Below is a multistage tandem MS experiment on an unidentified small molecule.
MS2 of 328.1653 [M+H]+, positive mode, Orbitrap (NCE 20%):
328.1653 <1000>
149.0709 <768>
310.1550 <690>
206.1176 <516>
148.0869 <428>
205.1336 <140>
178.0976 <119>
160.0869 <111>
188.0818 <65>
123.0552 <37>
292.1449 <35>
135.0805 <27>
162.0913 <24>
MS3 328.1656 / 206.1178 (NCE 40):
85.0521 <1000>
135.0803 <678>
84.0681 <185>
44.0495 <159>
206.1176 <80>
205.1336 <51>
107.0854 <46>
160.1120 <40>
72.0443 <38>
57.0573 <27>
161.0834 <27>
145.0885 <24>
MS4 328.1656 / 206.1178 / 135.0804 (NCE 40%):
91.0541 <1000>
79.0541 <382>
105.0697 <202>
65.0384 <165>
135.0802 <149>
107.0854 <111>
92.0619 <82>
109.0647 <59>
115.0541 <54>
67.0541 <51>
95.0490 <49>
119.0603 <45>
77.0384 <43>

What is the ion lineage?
C18H22N3O3+, minus C6H6N2O gives C12H16NO2+, minus C3H5NO gives C9H11O+
Formula: C18H21N3O3
Smiles: Cc1ccc(OCC(=O)NCCNC(=O)c2ccccn2)cc1C
